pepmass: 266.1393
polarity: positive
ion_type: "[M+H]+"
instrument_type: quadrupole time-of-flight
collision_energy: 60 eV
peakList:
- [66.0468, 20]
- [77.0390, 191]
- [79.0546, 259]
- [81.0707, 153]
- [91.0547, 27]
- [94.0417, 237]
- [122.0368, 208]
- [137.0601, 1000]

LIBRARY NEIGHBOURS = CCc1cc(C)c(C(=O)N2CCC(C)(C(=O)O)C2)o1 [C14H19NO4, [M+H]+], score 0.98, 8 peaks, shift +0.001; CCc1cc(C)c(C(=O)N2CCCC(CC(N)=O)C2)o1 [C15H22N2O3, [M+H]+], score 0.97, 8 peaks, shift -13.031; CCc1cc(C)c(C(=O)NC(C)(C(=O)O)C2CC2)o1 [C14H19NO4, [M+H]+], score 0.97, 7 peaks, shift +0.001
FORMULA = C14H19NO4
GROUPS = carboxylic acid; amide; piperidine; furan
SMILES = CCc1cc(C)c(C(=O)N2CCC(C(=O)O)CC2)o1
NAME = 1-(5-ethyl-3-methylfuran-2-carbonyl)piperidine-4-carboxylic acid
